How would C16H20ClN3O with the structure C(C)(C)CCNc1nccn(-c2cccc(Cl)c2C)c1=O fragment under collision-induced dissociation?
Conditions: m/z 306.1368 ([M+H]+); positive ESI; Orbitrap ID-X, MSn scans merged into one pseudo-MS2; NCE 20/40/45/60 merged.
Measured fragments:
mass_to_charge: 41.0385 abundance: 0.038;
mass_to_charge: 43.0541 abundance: 0.049;
mass_to_charge: 67.0289 abundance: 0.029;
mass_to_charge: 82.0398 abundance: 0.054;
mass_to_charge: 94.0398 abundance: 0.032;
mass_to_charge: 125.0151 abundance: 0.022;
mass_to_charge: 130.0650 abundance: 0.042;
mass_to_charge: 131.0728 abundance: 0.055;
mass_to_charge: 184.0868 abundance: 0.024;
mass_to_charge: 200.0817 abundance: 0.022;
mass_to_charge: 208.0636 abundance: 0.047;
mass_to_charge: 236.0584 abundance: 0.675;
mass_to_charge: 306.1365 abundance: 1.000
